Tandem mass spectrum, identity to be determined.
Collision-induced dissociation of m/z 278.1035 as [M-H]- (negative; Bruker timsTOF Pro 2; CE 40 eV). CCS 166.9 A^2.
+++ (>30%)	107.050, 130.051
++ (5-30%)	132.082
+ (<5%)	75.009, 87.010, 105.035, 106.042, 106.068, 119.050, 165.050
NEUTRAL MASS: 279.1107
FORMULA: C14H17NO5
SMILES: Cc1ccc(OCC(=O)N2CCOC(C(=O)O)C2)cc1
